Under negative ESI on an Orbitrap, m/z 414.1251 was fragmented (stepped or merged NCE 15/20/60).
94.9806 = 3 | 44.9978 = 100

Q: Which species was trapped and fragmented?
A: [M+HCOO]-
Q: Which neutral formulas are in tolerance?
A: C15H20FN5O3S (-0.5 ppm), C17H24ClN3O2S (-2.4 ppm), C10H24ClN9S2 (-4.2 ppm); 45 CHNOPSFCl formulas within 5 ppm
Q: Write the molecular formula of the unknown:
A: C15H20FN5O3S
Q: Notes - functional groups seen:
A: alcohol, sulfonamide, benzene ring, piperazine, aryl fluoride
Q: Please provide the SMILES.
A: C1CN(S(=O)(=O)c2ccc(F)cc2)CCN1c1nnc(C(C)O)n1C
